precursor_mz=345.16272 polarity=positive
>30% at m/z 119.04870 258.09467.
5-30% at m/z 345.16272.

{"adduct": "[M+H]+", "formula": "C19H24N2O2S", "groups": "amide, tertiary amine, benzene ring, morpholine, thiophene", "smiles": "c1ccc(C(=O)NC(C)C(c2cccs2)N2CCOCC2)c(C)c1", "instrument": "Orbitrap ID-X", "collision_energy": "NCE 20%"}
